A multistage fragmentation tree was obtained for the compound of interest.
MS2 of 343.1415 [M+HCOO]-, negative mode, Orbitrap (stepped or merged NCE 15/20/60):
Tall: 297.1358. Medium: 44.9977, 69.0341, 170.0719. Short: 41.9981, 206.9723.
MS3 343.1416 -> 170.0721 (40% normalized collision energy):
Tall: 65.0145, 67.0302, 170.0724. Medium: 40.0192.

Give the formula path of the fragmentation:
C17H19N4O4- -(C7H11NO4)-> C10H8N3-
formula	C16H18N4O2
smiles	NC(=O)C1(O)CCN(c2ccnc(-c3ccccc3)n2)CC1
